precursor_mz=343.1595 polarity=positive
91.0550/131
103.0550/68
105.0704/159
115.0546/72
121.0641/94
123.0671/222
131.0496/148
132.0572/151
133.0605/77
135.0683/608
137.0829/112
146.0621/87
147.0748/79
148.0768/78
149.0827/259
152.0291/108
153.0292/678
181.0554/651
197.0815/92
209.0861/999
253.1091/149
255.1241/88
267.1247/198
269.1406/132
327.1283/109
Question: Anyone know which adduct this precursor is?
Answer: [M+H]+
Question: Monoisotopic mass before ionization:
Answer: 342.1514
Question: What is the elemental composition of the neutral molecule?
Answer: C18H22N4OS
Question: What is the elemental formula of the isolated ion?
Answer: C18H23N4OS+
Question: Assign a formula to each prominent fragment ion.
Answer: 267.1247 C15H15N4O+, 253.1091 C14H13N4O+, 209.0861 C9H13N4S+, 181.0554 C7H9N4S+, 149.0827 C7H9N4+, 132.0572 C7H6N3+, 123.0671 C5H7N4+, 105.0704 C8H9+
Question: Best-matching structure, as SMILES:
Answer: COc1cccc2c1CCN(c1cc(N3CCSCC3)ncn1)C2
Question: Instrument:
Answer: Bruker timsTOF Pro 2
Question: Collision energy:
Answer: 60 eV
Question: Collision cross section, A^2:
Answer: 188.5
